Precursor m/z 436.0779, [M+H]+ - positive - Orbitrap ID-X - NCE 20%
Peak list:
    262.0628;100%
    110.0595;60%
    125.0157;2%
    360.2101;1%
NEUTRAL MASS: 435.0707
CANDIDATE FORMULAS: C21H19ClFNO4S (-0.3 ppm), C21H13N3O8 (+0.8 ppm), C19H15F2N3O5S (+1.3 ppm); 142 CHNOPSFCl formulas within 5 ppm
FORMULA: C21H19ClFNO4S
PRECURSOR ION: C21H20ClFNO4S+
FRAGMENTS: 262.0628 C14H13ClNO2+; 110.0595 C6H8NO+
SMILES: c1(F)ccc(S(=O)(=O)C(CNC(=O)Cc2ccc(Cl)cc2)c2ccco2)cc1C
